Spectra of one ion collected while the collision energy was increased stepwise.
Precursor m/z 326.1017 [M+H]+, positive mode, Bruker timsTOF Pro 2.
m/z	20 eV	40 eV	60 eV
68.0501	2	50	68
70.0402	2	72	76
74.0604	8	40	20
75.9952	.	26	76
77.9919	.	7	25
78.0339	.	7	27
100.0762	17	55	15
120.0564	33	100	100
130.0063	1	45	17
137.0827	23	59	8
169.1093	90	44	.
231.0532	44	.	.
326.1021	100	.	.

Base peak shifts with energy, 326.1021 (C13H17ClN5O3+) first, then 120.0564 (C6H6N3+) at the top of the ramp.
Question: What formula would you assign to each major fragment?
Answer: 231.0532 C9H12ClN2O3+, 169.1093 C7H13N4O+, 137.0827 C6H9N4+, 130.0063 C5H5ClNO+, 120.0564 C6H6N3+, 100.0762 C5H10NO+, 78.0339 C5H4N+, 75.9952 C2H3ClN+
Question: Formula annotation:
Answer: C13H16ClN5O3
Question: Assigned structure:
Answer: COC1CC(c2ncn[nH]2)N(C(=O)Cc2c(C)noc2Cl)C1
